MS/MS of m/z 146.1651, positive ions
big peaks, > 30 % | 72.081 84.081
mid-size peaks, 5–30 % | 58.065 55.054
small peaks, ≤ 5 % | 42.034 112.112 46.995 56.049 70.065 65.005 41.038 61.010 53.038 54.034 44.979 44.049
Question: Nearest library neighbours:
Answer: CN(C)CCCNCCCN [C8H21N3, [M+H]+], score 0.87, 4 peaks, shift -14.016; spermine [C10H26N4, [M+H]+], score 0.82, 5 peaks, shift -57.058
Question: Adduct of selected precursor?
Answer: [M+H]+
Question: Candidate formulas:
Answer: C7H19N3 (-0.5 ppm)
Question: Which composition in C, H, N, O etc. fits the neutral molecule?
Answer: C7H19N3
Question: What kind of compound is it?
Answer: Organonitrogen compounds / Amines
Question: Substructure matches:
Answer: primary amine; secondary amine
Question: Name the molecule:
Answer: spermidine
Question: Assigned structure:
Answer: NCCCCNCCCN
Question: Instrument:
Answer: Orbitrap ID-X
Question: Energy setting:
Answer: NCE 60
